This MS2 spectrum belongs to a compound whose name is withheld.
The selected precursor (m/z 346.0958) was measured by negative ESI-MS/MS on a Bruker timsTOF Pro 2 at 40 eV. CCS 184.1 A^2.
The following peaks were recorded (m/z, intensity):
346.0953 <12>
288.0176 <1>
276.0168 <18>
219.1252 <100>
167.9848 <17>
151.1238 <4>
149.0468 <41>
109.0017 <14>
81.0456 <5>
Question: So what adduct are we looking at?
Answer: [M-H]-
Question: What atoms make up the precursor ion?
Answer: C13H15F3N5OS-
Question: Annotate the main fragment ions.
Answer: 276.0168 C8H5F3N5OS-, 167.9848 C3HF3N3S-, 81.0456 C4H5N2-
Question: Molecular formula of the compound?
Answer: C13H16F3N5OS
Question: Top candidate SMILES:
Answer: CCC(CC)n1nc(C(=O)Nc2nnc(C(F)(F)F)s2)cc1C
